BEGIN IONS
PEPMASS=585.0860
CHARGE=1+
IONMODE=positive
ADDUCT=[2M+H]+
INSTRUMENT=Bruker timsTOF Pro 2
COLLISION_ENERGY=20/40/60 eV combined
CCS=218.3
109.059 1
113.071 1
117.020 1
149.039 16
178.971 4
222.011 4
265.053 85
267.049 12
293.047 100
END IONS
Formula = C9H13ClN4O3S
Fragments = 293.047 C9H14ClN4O3S+
Smiles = CC1C(=O)NCCN1S(=O)(=O)c1c(Cl)cnn1C
